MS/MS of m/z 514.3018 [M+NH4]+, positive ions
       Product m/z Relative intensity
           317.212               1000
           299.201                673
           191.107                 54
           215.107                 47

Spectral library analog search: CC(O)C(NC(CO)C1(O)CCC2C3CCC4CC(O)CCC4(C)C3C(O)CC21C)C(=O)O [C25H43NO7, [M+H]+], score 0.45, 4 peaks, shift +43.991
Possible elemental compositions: C22H42ClF5N2S (+0.5 ppm), C22H45ClN4O2S2 (+1.5 ppm), C26H40O9 (+1.5 ppm), C20H36N10O3S (-2.6 ppm), C17H37FN10O4S (-4.9 ppm); 89 CHNOPSFCl formulas within 5 ppm
From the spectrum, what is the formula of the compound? C26H40O9
Which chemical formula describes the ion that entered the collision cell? C26H44NO9+
Candidate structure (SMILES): C1CC(O)C(C)(C)C2CCc3cc(C(C)C)c(OC4OC(CO)C(O)C(O)C4O)c(O)c3CC12O
MS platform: Orbitrap ID-X
Collision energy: NCE 20
